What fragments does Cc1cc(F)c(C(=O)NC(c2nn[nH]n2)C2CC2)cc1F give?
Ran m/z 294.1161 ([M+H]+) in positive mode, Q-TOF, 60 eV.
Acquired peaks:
{"mz": [77.021,77.039,78.035,101.020,107.030,127.036,155.031], "relInt": [2.5,2.5,4.7,28.6,21.1,100.0,43.6], "label": ["","","","","","C7H5F2+","C8H5F2O+"]}
